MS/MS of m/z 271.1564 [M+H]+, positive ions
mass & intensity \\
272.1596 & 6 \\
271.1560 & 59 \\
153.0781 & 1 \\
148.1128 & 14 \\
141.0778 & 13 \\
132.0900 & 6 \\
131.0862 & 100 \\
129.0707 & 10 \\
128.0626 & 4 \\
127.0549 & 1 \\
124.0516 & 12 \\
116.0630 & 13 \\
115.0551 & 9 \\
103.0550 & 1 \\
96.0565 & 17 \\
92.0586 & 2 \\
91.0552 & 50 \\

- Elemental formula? C15H18N4O
- Which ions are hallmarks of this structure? 91.0552 = benzyl/tropylium
- Putative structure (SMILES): c1cccc2c1C(CC)N(C(=O)Cc1nc(C)n[nH]1)C2
- Title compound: 1-(1-ethyl-2,3-dihydro-1H-isoindol-2-yl)-2-(3-methyl-1H-1,2,4-triazol-5-yl)ethan-1-one
- MS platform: Bruker timsTOF Pro 2
- Which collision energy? stepped 20/40/60 eV
